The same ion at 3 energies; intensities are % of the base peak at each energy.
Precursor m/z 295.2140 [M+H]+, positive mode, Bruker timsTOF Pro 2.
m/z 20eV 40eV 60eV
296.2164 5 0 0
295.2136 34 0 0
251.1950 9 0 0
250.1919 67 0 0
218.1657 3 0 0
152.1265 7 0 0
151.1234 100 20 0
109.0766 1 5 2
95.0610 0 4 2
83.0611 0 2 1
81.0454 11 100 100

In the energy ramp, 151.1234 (C9H15N2+) starts as the base peak and 81.0454 (C4H5N2+) ends as it.
formula: C15H26N4O2
smiles: C(c1ccn(C(CC)CC)n1)N1CC(OC)CC1C(N)=O
name: (2S,4S)-4-methoxy-1-{[1-(pentan-3-yl)-1H-pyrazol-3-yl]methyl}pyrrolidine-2-carboxamide
